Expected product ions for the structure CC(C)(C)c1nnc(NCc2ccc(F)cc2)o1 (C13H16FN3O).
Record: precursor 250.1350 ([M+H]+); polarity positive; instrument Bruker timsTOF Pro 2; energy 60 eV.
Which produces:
- ≤ 5 %: 89.0391
- > 30 %: 83.0297	109.0452
